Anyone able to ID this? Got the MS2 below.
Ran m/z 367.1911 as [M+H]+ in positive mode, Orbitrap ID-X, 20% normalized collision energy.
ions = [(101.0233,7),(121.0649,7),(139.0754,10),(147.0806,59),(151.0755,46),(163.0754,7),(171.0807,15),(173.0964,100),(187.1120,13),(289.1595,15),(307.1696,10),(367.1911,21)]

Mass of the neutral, [M+H]+ basis: 367.1911 - 1.0073 = 366.1838 Da
5 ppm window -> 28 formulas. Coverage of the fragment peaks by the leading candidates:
C16H26N6O2S +0.1 ppm, 93%
C20H27FO5 -1.2 ppm, 97%
C23H26O4 +2.0 ppm, 100%
C18H27ClN4O2 +4.3 ppm, 98%
C17H27N4O3P +4.8 ppm, 100%
Tied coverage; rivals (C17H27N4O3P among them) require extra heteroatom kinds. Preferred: C23H26O4, +2.0 ppm, RDBE 11.
Can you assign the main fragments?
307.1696 C21H23O2+, loss of acetic acid (C2H4O2)
289.1595 C21H21O+, loss of C2H6O3
187.1120 C13H15O+, loss of C10H12O3
173.0964 C12H13O+, loss of C11H14O3
171.0807 C12H11O+, loss of C11H16O3
163.0754 C10H11O2+, loss of C13H16O2
151.0755 C9H11O2+, loss of C14H16O2
147.0806 C10H11O+, loss of C13H16O3
139.0754 C8H11O2+, loss of C15H16O2
Observed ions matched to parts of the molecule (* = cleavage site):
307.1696 *CC(=O)C1=CCC2C3CCC4=CC(=O)C=CC4(C)C3=CCC12C
187.1120 *CC=C1C(*)CCC2=CC(=O)C=CC21C
173.0964 *C=C1C(*)CCC2=CC(=O)C=CC21C
171.0807 *C=C1C(*)CCC2=CC(=O)C=CC21C
Taken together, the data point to C12CC=C(C(=O)COC(C)=O)C1(C)CC=C1C2CCC2=CC(=O)C=CC21C (C23H26O4).
Is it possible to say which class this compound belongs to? Steroids and steroid derivatives / Pregnane steroids
